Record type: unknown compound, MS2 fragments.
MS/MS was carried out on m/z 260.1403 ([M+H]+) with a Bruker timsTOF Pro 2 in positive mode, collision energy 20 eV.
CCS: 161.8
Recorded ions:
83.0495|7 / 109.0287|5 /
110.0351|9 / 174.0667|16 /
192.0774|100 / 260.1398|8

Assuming [M+H]+, what neutral mass results? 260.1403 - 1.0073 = 259.1330 Da.
13 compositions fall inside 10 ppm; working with C14H17N3O2 (+3.7 ppm; RDBE 8).
Sub-formulas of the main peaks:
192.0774 C9H10N3O2+, loss of C5H8
174.0667 C9H8N3O+, loss of C5H10O
110.0351 C4H4N3O+, loss of C10H14O
109.0287 C6H5O2+, loss of C8H13N3
83.0495 C5H7O+, loss of C9H11N3O
Fragments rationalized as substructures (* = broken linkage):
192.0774 *n1nccc1NC(=O)c1ccoc1C
110.0351 *C(=O)Nc1ccnn1*
109.0287 *C(=O)c1ccoc1C
83.0495 *c1ccoc1C
Which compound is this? N-(1-cyclopentyl-1H-pyrazol-5-yl)-2-methylfuran-3-carboxamide, C14H17N3O2, SMILES Cc1occc1C(=O)Nc1ccnn1C1CCCC1.
